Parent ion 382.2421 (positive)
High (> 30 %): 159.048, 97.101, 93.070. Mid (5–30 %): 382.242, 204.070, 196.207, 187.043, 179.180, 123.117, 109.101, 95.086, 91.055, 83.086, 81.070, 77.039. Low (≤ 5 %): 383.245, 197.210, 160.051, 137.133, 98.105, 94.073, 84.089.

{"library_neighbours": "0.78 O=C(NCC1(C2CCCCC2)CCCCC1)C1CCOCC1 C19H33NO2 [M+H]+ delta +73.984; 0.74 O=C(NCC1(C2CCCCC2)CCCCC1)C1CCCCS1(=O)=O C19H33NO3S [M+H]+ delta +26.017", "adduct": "[M+H]+", "neutral_mass": "381.2338", "formula": "C21H35NO3S", "rdbe": "5", "smiles": "O=C(NCC1(C2CCCCC2)CCCCC1)C1CC12CCS(=O)(=O)CC2", "instrument": "Bruker timsTOF Pro 2", "collision_energy": "40 eV", "ccs": "195.9"}
